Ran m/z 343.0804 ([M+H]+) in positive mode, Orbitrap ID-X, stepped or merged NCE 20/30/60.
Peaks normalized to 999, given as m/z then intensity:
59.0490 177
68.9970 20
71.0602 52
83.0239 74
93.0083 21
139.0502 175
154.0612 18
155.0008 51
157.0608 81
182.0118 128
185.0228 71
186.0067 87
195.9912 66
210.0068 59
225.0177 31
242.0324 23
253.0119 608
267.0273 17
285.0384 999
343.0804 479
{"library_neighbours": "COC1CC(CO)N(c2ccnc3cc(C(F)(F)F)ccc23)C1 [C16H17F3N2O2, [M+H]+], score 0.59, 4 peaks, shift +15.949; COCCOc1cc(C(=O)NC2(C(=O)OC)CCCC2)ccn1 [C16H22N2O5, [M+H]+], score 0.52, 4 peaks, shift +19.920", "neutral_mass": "342.0731", "candidate_formulas": "C13H15ClN4O5 (+0.1 ppm), C18H14O7 (-2.4 ppm), C7H15F4N4O5P (+4.4 ppm), C11H20ClN2O6P (-4.8 ppm), C22H14O2S (+4.9 ppm); 58 CHNOPSFCl formulas within 5 ppm", "formula": "C13H15ClN4O5", "smiles": "COCCOc1cnn(-c2nc(OC)cc(OC)n2)c(=O)c1Cl"}
